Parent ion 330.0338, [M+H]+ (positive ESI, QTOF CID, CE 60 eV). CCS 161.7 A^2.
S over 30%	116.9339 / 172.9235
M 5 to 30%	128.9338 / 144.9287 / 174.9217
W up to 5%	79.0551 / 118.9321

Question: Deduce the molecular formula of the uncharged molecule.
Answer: C13H16BrNO4
Question: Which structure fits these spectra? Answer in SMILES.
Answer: O=C(O)CC1CCCN(C(=O)c2occc2Br)CC1
